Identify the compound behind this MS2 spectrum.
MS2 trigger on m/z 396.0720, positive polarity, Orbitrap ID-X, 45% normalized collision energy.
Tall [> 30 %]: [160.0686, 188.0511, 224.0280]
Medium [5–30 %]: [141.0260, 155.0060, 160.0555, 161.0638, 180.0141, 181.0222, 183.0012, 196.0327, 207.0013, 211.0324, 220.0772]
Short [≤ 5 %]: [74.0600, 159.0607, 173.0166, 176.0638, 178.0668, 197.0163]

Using [M+H]+, the arithmetic 396.0720 - 1.0073 gives 395.0647 Da for M.
Within 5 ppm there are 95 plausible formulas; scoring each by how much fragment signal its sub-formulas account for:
C17H13F3N3O3P +0.2 ppm, 100%
C18H13ClF3N3O2 -0.3 ppm, 100%
C12H15ClFN5O7 +0.8 ppm, 100%
C13H10F5N5O4 -1.4 ppm, 100%
C16H9F4N5O3 +1.4 ppm, 100%
Coverage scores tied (C18H13ClF3N3O2, C13H10F5N5O4); formula set to C18H13ClF3N3O2 (-0.3 ppm, RDBE 12).
Annotated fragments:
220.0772 C12H11FNO2+, loss of C6H3ClF2N2
211.0324 C11H9ClFO+, loss of C7H5F2N3O
207.0013 C11H5ClFO+, loss of C7H9F2N3O
188.0511 C11H7FNO+, loss of C7H7ClF2N2O
161.0638 C10H8FN+, loss of C8H6ClF2N2O2
160.0555 C10H7FN+, loss of C8H7ClF2N2O2
141.0260 C6H3F2N2+, loss of C12H11ClFNO2
The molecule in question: Bay 41-4109 racemate (C18H13ClF3N3O2), SMILES COC(=O)C1=C(C)NC(c2ncc(F)cc2F)=NC1c1ccc(F)cc1Cl.
A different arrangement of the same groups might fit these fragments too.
